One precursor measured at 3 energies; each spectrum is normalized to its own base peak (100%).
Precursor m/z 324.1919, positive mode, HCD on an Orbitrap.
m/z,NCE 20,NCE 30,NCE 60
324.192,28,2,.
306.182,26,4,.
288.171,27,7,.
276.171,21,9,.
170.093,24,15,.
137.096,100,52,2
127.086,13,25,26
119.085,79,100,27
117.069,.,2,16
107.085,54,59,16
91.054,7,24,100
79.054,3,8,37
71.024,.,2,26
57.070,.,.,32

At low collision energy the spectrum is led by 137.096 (C9H13O+); at high energy, 91.054 (C7H7+) takes over.
1. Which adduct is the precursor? [M+H]+
2. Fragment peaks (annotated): 306.182 C16H24N3O3+, 288.171 C16H22N3O2+, 276.171 C15H22N3O2+, 170.093 C7H12N3O2+, 137.096 C9H13O+, 127.086 C6H11N2O+, 119.085 C9H11+, 117.069 C9H9+
3. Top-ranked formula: C16H25N3O4
4. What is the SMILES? CC(C)(C)c1nnc(C(=O)NCC2CCC3(CCOCC3)O2)o1
